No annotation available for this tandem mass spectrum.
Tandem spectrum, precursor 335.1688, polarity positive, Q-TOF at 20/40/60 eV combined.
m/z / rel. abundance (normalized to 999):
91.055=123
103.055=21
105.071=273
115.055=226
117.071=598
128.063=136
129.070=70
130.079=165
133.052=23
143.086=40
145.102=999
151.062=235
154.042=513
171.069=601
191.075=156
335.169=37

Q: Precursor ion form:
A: [M+H]+
Q: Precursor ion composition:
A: C17H21F2N4O+
Q: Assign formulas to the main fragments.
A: 171.069 C6H8FN4O+; 154.042 C6H5FN3O+; 151.062 C6H7N4O+
Q: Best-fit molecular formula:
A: C17H20F2N4O
Q: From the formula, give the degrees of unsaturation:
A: 9
Q: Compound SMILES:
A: Cc1cccc(C2(NC(=O)Nc3cnn(C)c3C(F)F)CCC2)c1
